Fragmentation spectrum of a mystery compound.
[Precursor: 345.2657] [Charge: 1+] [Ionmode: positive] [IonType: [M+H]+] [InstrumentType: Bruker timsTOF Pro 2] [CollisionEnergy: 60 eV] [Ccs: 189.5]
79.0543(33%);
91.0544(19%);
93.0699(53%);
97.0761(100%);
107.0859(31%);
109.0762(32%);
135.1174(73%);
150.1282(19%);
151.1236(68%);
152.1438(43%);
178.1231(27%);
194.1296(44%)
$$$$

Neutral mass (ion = [M+H]+): 345.2657 - 1.0073 = 344.2584 Da.
How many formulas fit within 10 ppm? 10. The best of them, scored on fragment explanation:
C17H33FN4O2 -1.0 ppm, 84%
C20H32N4O +2.4 ppm, 100%
C13H29FN10 +6.8 ppm, 87%
The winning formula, C20H32N4O, shows a +2.4 ppm deviation and RDBE 7.
My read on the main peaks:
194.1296 C10H16N3O+, loss of C10H17N
152.1438 C10H18N+, loss of C10H15N3O
151.1236 C9H15N2+, loss of C11H18N2O
135.1174 C10H15+, loss of C10H18N4O
109.0762 C6H9N2+, loss of C14H24N2O
107.0859 C8H11+, loss of C12H22N4O
97.0761 C5H9N2+, loss of C15H24N2O
93.0699 C7H9+, loss of C13H24N4O
79.0543 C6H7+, loss of C14H26N4O
Annotation: Cc1cc(C)n(CC(C)CNC(=O)N2CC3CC4CC(C3)CC2C4)n1, C20H32N4O
